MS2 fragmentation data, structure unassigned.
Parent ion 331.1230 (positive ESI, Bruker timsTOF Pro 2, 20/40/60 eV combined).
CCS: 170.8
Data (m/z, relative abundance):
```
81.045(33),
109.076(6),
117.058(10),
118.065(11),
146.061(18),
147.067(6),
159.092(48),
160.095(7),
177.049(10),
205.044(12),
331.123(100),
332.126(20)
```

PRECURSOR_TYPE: [M+H]+. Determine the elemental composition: C16H18N4O2S. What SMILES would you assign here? Cc1cccc(-n2ccnc2S(=O)(=O)CCCc2cn[nH]c2)c1.
